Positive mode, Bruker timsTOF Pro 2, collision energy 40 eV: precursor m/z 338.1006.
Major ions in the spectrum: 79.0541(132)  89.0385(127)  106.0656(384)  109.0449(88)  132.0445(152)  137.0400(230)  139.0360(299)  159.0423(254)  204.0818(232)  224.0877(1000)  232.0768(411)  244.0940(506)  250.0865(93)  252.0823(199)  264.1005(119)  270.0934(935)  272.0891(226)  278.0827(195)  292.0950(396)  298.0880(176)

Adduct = [M+H]+
Formula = C17H14F3NO3
Smiles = O=C(O)Cc1cccc(NC(=O)Cc2ccccc2C(F)(F)F)c1
